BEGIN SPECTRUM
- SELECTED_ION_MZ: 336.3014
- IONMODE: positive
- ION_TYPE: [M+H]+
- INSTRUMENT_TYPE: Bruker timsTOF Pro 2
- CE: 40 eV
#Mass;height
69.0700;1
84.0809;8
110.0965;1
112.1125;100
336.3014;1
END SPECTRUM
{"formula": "C20H37N3O", "fragments": "112.1125 C7H14N+; 84.0809 C5H10N+", "diagnostic_ions": "84.0809 = tetrahydropyridinium (piperidine type)", "smiles": "CCN1CCC(N2CCC(C(=O)NCC3(C(C)C)CC3)CC2)CC1"}
